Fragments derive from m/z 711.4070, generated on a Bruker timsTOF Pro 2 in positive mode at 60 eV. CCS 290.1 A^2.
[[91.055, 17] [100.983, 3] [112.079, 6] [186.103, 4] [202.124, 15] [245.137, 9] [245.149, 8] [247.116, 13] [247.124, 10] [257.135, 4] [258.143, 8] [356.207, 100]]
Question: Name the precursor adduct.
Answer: [2M+H]+
Question: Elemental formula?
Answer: C19H25N5O2
Question: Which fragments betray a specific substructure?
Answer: 91.055 = benzyl/tropylium
Question: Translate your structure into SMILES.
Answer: CNC(=O)Cn1cc(NC(=O)C2CN(Cc3ccccc3)CC2C)cn1
